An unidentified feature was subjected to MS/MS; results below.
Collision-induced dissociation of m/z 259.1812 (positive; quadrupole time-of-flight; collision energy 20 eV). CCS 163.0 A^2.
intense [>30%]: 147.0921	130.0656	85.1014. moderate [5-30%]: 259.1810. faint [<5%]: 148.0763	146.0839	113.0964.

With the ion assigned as [M+H]+, the free molecule has mass 259.1812 - 1.0073 = 258.1739.
7 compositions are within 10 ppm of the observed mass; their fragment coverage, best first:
C16H22N2O +2.8 ppm, 100%
C14H27O2P -3.7 ppm, 16%
C15H27ClO -4.3 ppm, 16%
Alternative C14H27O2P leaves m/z 130.0656 unexplained; C16H22N2O annotates it as C9H8N+.
The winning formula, C16H22N2O, shows a +2.8 ppm deviation and RDBE 7.
Which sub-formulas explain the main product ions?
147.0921 C9H11N2+, loss of C7H12O
130.0656 C9H8N+, loss of C7H15NO
85.1014 C6H13+, loss of C10H10N2O
The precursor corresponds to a C16H22N2O species with structure c12ccccc1c(NC(=O)C(C)C(C)(C)C)c(C)[nH]2.
